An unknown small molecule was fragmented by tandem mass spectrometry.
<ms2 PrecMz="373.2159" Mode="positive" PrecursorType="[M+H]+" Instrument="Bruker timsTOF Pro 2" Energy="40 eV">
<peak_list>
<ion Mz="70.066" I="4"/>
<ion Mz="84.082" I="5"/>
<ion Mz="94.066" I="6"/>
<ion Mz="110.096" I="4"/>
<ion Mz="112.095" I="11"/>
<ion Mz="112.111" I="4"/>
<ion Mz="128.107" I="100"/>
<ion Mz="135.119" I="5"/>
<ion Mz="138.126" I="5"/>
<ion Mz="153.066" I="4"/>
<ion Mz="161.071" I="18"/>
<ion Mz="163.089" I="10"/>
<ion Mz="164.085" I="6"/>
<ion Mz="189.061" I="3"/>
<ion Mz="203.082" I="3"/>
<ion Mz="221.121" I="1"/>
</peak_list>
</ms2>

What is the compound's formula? C18H32N2O4S
Proposed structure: CC1CN(CC(=O)N(C2CCCCC2)C2CCS(=O)(=O)C2)CC(C)O1
